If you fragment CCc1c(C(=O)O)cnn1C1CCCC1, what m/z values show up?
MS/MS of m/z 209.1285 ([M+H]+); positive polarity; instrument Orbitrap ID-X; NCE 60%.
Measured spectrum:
Ion m/z|Rel. Int.|assignment
41.038|26|C3H5+
42.034|9|
69.044|100|C3H5N2+
69.070|35|C5H9+
95.024|5|C4H3N2O+
97.076|20|C5H9N2+
123.055|15|C6H7N2O+
141.066|19|C6H9N2O2+
